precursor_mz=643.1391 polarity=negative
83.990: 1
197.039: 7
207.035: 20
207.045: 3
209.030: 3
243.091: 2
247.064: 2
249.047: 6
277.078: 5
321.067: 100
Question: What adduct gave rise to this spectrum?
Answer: [2M-H]-
Question: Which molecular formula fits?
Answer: C13H14N4O4S
Question: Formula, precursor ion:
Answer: C26H27N8O8S2-
Question: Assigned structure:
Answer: O=C(O)Cn1ccc(NC(=O)c2csc(C3CCCO3)n2)n1
Question: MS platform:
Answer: Bruker timsTOF Pro 2
Question: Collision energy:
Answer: stepped 20/40/60 eV
Question: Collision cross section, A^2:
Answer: 287.2
